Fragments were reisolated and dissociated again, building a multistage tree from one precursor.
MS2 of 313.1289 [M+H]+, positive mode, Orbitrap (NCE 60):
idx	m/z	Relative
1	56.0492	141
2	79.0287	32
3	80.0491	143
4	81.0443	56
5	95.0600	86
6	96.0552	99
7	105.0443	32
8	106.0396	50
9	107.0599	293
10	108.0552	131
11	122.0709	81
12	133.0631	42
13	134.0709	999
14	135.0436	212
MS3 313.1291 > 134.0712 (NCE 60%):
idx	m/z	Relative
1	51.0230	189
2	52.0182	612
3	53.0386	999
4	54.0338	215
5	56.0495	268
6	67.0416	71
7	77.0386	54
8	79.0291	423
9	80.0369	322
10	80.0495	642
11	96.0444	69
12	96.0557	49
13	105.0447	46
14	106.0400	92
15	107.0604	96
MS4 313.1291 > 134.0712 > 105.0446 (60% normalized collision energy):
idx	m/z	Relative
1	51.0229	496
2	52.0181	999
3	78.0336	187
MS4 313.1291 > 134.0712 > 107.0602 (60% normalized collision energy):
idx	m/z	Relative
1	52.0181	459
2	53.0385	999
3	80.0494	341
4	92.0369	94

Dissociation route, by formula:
C16H17N4O3+ -(C9H9NO3)-> C7H8N3+ -(CH3N)-> C6H5N2+
C16H17N4O3+ -(C9H9NO3)-> C7H8N3+ -(CHN)-> C6H7N2+
What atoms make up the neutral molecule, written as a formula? C16H16N4O3. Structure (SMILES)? c1cc(NC2CN(C(=O)Cc3ccc4c(c3)OCO4)C2)ncn1.
